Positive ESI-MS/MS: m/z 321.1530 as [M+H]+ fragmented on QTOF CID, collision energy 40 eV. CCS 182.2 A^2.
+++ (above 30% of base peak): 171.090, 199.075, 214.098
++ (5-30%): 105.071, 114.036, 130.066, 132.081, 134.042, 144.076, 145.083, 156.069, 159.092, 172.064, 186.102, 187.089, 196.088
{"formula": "C16H18F2N4O", "name": "N-[1-(2,4-dimethylphenyl)-1H-pyrazol-4-yl]-3,3-difluoropyrrolidine-1-carboxamide", "smiles": "Cc1ccc(-n2cc(NC(=O)N3CCC(F)(F)C3)cn2)c(C)c1"}
